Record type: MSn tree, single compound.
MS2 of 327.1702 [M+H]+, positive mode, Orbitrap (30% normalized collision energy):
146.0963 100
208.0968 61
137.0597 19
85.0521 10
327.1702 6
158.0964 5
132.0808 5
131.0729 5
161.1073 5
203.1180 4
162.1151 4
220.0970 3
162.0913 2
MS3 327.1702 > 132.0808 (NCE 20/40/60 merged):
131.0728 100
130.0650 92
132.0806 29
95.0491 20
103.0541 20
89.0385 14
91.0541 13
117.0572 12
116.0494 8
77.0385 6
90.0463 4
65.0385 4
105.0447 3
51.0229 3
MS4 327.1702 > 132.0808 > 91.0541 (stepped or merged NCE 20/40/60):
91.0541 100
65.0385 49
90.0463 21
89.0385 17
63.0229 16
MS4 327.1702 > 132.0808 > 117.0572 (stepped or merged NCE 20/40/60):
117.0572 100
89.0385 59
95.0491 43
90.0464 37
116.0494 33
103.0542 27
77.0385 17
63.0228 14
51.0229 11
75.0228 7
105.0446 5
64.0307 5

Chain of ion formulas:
C19H23N2O3+ -(C10H13NO3)-> C9H10N+ -(C2H3N)-> C7H7+
C19H23N2O3+ -(C10H13NO3)-> C9H10N+ -(CH3)-> C8H7N+
Neutral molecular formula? C19H22N2O3. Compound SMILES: COc1cccc(OCC(=O)N2CCN(C)c3ccccc3C2)c1.
